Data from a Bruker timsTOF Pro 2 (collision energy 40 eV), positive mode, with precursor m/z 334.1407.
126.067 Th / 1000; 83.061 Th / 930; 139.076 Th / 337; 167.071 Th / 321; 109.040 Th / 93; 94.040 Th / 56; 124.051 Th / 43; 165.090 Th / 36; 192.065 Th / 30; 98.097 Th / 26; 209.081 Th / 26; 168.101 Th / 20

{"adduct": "[M+H]+", "neutral_mass": "333.1325", "formula": "C16H19N3O5", "fragments": "167.071 C9H11O3+, 139.076 C8H11O2+, 126.067 C5H8N3O+, 109.040 C5H5N2O+, 83.061 C4H7N2+", "smiles": "COc1ccc(C(CC(=O)O)NC(=O)c2ccnn2C)cc1OC"}
